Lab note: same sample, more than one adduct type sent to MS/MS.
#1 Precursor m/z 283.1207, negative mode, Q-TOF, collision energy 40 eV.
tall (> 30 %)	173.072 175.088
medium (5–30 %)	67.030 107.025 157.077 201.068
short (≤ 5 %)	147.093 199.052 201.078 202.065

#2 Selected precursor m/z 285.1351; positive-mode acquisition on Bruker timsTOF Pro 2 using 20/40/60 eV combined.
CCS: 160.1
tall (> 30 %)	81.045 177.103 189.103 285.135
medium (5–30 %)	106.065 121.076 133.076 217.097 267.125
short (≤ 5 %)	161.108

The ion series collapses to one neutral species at 284.1280 from 283.1207 as [M-H]-, 284.1278 from 285.1351 as [M+H]+.
Suggest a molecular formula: C15H16N4O2. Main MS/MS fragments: from the [M+H]+ precursor, 267.125 C15H15N4O+, 189.103 C11H13N2O+, 177.103 C10H13N2O+, 106.065 C7H8N+, 81.045 C4H5N2+. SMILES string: O=C(Cn1cccn1)Nc1cccc(N2CCCC2=O)c1.
